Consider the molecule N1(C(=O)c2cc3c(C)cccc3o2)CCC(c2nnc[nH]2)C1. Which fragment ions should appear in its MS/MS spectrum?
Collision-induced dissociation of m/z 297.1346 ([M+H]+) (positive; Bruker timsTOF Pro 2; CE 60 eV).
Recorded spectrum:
HIGH, > 30 %: 159.0452 / 103.0550
MID, 5–30 %: 77.0397
LOW, ≤ 5 %: 102.0474
Ion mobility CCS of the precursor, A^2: 171.0
